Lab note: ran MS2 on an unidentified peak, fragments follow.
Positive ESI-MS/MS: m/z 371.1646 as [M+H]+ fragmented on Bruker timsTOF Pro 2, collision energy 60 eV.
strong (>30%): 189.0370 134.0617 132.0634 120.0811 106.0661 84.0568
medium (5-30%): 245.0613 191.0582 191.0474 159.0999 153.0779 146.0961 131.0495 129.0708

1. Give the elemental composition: C17H26N2O5S
2. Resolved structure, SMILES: CCC(Cc1ccc(NS(=O)(=O)N2CCC(OC)CC2)cc1)C(=O)O
